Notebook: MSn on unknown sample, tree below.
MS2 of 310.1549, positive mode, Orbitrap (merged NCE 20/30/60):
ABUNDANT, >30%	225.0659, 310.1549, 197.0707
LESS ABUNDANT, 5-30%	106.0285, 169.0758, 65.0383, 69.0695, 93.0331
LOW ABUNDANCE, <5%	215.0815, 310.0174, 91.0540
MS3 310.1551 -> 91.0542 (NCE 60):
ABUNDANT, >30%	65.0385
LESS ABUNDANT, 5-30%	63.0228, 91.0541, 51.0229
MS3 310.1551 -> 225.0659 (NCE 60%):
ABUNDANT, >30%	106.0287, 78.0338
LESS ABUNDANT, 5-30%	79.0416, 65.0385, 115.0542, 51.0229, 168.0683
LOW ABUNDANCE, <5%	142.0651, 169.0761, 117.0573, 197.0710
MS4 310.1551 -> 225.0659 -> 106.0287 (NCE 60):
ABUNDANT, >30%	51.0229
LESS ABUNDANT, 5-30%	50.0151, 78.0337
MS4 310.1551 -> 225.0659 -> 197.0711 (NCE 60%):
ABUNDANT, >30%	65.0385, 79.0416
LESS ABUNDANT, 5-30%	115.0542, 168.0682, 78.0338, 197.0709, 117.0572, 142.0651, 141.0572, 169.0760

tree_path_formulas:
C18H20N3O2+ -(C5H11N)-> C13H9N2O2+ -(C7H5NO)-> C6H4NO+
C18H20N3O2+ -(C5H11N)-> C13H9N2O2+ -(CO)-> C12H9N2O+
ADDUCT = [M+H]+
FORMULA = C18H19N3O2
SMILES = O=C(Nc1cccc(C(=O)N2CCCCC2)c1)c1ccncc1
NAME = N-[3-(1-piperidinylcarbonyl)phenyl]isonicotinamide
